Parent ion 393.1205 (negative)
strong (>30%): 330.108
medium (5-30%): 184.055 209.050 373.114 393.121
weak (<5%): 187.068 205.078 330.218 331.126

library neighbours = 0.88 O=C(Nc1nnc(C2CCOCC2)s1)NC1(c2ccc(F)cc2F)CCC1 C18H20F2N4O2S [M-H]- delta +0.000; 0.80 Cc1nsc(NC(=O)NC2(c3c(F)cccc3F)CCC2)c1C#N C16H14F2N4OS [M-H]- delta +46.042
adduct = [M-H]-
neutral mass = 394.1275
formula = C18H20F2N4O2S
smiles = O=C(Nc1nnc(C2CCOCC2)s1)NC1(c2c(F)cccc2F)CCC1
instrument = Bruker timsTOF Pro 2
collision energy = 20 eV
ccs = 197.9
